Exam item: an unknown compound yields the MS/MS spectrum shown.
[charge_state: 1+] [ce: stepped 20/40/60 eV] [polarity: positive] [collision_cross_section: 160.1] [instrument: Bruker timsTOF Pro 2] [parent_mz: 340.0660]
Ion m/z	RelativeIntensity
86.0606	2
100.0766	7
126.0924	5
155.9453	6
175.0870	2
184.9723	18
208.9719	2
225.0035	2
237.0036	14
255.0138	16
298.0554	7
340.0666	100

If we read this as [M+H]+, the neutral should be 340.0660 - 1.0073 = 339.0587 Da.
Allowing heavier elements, C14H18BrN3O2 fits at +1.4 ppm (RDBE 7).
How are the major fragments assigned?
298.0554 C12H17BrN3O+, loss of ketene (C2H2O)
255.0138 C10H12BrN2O+, loss of C4H7NO
237.0036 C10H10BrN2+, loss of C4H9NO2
184.9723 C6H6BrN2+, loss of C8H13NO2
155.9453 C5H3BrN+, loss of C9H16N2O2
126.0924 C7H12NO+, loss of C7H7BrN2O
100.0766 C5H10NO+, loss of C9H9BrN2O; methylene-morpholinium
Rough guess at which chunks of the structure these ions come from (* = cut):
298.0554 *N1CCOC2CCN(c3ncccc3Br)CC21
255.0138 *OC1CCN(c2ncccc2Br)CC1*
237.0036 *C1CCN(c2ncccc2Br)CC1*
155.9453 *c1ncccc1Br
With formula C14H18BrN3O2, the structure that explains the spectrum is CC(=O)N1CCOC2CCN(c3ncccc3Br)CC21.
